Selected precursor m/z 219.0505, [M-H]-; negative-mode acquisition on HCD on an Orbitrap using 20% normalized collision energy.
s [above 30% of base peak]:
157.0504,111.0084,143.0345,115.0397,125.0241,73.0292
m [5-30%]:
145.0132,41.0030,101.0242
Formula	C8H12O7
Smiles	COC(=O)CC(O)(CC(=O)O)C(=O)OC
Name	dimethyl
